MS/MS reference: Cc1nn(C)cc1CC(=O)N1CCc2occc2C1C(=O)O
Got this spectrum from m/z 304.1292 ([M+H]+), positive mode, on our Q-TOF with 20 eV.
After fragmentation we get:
strong, >30%: [304.130]
medium, 5-30%: [260.139 168.066 155.082 137.072 122.061 109.077]
weak, <5%: [258.124 166.098 124.076]
CCS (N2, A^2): 173.6
